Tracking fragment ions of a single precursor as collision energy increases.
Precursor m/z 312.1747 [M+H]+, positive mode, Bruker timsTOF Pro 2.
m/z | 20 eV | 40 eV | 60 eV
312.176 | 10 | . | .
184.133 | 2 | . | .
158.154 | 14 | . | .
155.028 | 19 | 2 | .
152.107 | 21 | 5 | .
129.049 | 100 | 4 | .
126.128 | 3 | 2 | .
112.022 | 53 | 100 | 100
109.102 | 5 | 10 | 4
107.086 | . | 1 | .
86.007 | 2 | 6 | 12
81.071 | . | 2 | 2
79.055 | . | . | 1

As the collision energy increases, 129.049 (C5H9N2S+) gives way to 112.022 (C5H6NS+) as the dominant ion.
1. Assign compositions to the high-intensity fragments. 158.154 C9H20NO+; 155.028 C6H7N2OS+; 152.107 C9H14NO+; 129.049 C5H9N2S+; 112.022 C5H6NS+; 109.102 C8H13+; 86.007 C3H4NS+
2. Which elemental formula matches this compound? C15H25N3O2S
3. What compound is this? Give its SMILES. COCCC1(CNC(=O)NC(C)c2nccs2)CCCC1
